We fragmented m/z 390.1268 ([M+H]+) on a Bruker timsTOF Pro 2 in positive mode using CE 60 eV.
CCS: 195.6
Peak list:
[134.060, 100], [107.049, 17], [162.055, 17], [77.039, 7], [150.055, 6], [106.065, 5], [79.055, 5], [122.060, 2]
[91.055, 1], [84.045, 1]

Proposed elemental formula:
C19H17F2N3O4
Q: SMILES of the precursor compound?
O=C(CCN1C(=O)COc2ccccc21)NCC(=O)Nc1ccc(F)c(F)c1
